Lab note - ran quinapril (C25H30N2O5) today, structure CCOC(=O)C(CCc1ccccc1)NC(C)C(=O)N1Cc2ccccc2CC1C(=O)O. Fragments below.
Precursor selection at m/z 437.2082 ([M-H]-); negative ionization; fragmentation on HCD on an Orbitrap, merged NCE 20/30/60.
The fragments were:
437.206 100 C25H29N2O5-
188.108 42 C12H14NO-
319.180 34 C21H23N2O-
176.071 22 C10H10NO2-
91.055 17 C7H7-
347.175 15 C22H23N2O2-
130.066 13 C9H8N-
243.113 10 C14H15N2O2-
